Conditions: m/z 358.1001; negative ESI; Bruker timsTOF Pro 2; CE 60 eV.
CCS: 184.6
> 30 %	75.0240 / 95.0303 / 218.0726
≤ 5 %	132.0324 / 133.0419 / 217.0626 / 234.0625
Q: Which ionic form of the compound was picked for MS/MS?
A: [M-H]-
Q: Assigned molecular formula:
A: C21H14FN3O2
Q: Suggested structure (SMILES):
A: O=C(Nc1ccccc1-c1nc2ccccc2[nH]c1=O)c1ccccc1F
